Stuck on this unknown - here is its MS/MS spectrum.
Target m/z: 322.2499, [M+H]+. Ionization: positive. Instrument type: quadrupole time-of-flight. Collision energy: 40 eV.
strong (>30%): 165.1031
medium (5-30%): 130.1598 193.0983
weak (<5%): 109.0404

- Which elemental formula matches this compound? C18H31N3O2
- Which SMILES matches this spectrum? c1(=O)ccc(C(C)(C)C)nn1CC(=O)N(CC(C)C)CC(C)C
